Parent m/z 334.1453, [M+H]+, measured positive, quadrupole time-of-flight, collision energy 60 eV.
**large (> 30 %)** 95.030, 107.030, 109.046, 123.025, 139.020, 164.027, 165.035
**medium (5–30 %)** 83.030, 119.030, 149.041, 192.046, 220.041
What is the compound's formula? C18H20FNO4. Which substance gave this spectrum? 7-fluoro-N-[(1-hydroxy-2,2-dimethylcyclopentyl)methyl]-4-oxo-4H-chromene-2-carboxamide. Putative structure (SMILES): CC1(C)CCCC1(O)CNC(=O)c1cc(=O)c2ccc(F)cc2o1.
